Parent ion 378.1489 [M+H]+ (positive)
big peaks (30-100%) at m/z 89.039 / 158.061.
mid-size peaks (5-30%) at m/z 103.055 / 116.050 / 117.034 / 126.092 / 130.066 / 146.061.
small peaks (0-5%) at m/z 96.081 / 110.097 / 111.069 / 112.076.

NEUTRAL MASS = 377.1409
FORMULA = C18H23N3O4S
FRAGMENTS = 158.061 C10H8NO+; 146.061 C9H8NO+; 130.066 C9H8N+; 126.092 C7H12NO+; 116.050 C8H6N+; 111.069 C6H9NO+; 110.097 C7H12N+; 96.081 C6H10N+
RDBE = 9
SMILES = Cc1nc(-c2ccc(S(=O)(=O)NCC3CN(C4CC4)CCO3)cc2)co1
INSTRUMENT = Bruker timsTOF Pro 2
COLLISION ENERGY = 60 eV
CCS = 196.8
